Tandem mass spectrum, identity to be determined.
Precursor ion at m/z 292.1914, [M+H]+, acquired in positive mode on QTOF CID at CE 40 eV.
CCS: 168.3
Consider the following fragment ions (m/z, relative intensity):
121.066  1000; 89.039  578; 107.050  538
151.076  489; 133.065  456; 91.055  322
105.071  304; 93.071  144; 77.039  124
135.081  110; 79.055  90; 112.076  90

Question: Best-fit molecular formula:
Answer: C17H25NO3
Question: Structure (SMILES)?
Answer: CC1(C)N(C(=O)C(C)Oc2cccc(CO)c2)CC1(C)C
